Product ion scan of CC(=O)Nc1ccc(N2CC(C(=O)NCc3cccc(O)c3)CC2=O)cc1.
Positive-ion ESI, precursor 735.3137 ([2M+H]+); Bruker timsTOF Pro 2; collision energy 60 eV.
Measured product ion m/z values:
# Product m/z  RA
163.0873  100
206.0816  16
107.0495  15
269.1278  12
368.1615  12
326.1503  6
227.1182  3
